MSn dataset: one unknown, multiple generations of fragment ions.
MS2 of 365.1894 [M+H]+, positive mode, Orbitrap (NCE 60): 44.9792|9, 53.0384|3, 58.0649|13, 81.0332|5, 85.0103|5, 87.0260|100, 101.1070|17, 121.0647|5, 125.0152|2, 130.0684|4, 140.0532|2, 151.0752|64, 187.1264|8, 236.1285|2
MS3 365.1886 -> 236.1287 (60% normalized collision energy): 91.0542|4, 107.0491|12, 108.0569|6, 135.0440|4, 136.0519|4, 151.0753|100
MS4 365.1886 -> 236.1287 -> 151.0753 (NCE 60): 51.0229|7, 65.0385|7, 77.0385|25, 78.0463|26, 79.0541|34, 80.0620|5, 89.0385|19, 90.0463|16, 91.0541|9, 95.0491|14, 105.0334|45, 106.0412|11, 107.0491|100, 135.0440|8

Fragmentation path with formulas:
C19H29N2O3S+ -(C6H11NS)-> C13H18NO3+ -(C4H7NO)-> C9H11O2+
Q: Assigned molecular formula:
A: C19H28N2O3S
Q: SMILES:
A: COc1ccc(CC(=O)N2CCCN(C3CCSC3)CC2)cc1OC
